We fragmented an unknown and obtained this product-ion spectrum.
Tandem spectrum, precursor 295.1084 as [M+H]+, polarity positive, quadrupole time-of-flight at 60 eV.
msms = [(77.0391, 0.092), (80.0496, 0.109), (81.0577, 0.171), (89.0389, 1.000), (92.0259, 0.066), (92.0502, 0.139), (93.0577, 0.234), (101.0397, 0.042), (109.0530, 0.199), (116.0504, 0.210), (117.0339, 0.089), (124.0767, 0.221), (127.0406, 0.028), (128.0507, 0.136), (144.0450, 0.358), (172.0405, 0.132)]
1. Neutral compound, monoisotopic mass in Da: 294.1004
2. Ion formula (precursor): C17H15N2O3+
3. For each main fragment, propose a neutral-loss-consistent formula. 144.0450 C9H6NO+, 93.0577 C6H7N+, 89.0389 C7H5+
4. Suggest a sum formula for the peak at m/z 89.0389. C7H5+
5. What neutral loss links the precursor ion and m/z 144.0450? C8H9NO2
6. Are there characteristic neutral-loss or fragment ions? 77.0391 = phenyl
7. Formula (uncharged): C17H14N2O3
8. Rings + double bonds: 12
9. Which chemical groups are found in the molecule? amide; methoxy; benzene ring; pyridine
10. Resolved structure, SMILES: N(C(=O)c1c[nH]c(=O)c2ccccc12)c1cccc(OC)c1
